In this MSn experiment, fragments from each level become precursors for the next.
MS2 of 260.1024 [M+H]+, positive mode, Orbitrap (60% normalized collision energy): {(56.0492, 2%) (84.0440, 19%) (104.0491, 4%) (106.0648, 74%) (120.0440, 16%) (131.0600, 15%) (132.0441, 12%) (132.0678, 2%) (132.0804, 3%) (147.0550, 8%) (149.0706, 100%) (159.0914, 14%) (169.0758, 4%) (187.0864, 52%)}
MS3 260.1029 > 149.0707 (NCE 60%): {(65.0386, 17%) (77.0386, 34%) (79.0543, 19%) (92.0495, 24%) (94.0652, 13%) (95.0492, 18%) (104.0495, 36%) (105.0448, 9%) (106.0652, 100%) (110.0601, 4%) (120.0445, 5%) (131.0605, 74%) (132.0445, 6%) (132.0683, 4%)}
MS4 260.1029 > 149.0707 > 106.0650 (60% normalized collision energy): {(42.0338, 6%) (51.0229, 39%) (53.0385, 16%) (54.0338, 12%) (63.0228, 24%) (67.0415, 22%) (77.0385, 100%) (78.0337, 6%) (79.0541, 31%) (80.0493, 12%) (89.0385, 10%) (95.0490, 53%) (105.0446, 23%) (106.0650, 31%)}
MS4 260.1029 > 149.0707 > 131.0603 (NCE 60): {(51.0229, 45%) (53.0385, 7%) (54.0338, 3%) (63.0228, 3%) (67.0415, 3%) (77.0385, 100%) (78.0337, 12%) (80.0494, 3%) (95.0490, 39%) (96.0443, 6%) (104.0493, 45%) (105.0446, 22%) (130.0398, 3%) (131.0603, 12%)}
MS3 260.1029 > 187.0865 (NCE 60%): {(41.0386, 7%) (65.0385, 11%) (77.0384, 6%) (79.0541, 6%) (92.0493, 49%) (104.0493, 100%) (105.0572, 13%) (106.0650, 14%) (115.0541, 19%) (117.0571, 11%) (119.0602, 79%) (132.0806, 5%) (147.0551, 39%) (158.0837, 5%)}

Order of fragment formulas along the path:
C13H14N3O3+ -(C5H5NO2)-> C8H9N2O+ -(CHNO)-> C7H8N+
C13H14N3O3+ -(C5H5NO2)-> C8H9N2O+ -(H2O)-> C8H7N2+
C13H14N3O3+ -(C2H3NO2)-> C11H11N2O+
1. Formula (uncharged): C13H13N3O3
2. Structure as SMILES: Nc1ccc2c(c1)C(=O)N(C1CCC(=O)NC1=O)C2
